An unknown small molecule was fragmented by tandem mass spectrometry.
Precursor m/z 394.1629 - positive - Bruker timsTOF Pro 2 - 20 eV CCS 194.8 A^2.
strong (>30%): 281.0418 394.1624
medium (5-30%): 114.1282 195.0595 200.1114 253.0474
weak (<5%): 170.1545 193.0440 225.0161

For [M+H]+ the neutral molecule weighs 394.1629 - 1.0073 = 393.1556.
Only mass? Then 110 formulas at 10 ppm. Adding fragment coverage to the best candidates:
C13H25Cl2N9O -0.7 ppm, 97%
C17H21F2N7S +2.3 ppm, 100%
C19H27N3O2S2 +2.9 ppm, 100%
C17H21F2N7S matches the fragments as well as C19H27N3O2S2; still, the formula is C19H27N3O2S2 (+2.9 ppm, RDBE 8).
Breaking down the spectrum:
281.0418 C12H13N2O2S2+, loss of C7H15N
253.0474 C11H13N2OS2+, loss of C8H15NO
200.1114 C10H18NOS+, loss of C9H10N2OS
195.0595 C9H11N2OS+, loss of C10H17NOS
193.0440 C9H9N2OS+, loss of C10H19NOS
114.1282 C7H16N+, loss of C12H12N2O2S2
This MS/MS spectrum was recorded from Cc1sc2nc(CSC(C)C(=O)N3CCC(C)CC3C)[nH]c(=O)c2c1C, which has the formula C19H27N3O2S2.
